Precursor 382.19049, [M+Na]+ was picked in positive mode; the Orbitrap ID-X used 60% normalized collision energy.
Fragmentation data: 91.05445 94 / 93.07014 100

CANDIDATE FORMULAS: C20H26FN3O2 (+1.0 ppm), C17H30ClF4N (+2.7 ppm), C12H25N9O4 (-4.7 ppm); 20 CHNOPSFCl formulas within 5 ppm
FORMULA: C20H26FN3O2
SMILES: CCCOc1cn(-c2ccc(F)cc2)nc1C(=O)NC1CCCCC1C
